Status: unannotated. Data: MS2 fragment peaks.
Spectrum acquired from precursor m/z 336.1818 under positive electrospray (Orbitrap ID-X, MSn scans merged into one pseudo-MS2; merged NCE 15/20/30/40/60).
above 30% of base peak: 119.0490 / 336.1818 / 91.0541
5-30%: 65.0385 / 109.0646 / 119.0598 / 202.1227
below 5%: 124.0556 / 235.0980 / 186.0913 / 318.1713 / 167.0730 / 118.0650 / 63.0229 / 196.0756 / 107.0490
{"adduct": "[M+H]+", "formula": "C19H21N5O", "smiles": "Cc1ccc(C(=O)N2CCC(Nc3ncnn4cccc34)CC2)cc1", "name": "1-(4-methylbenzoyl)-N-{pyrrolo[2,1-f][1,2,4]triazin-4-yl}piperidin-4-amine"}
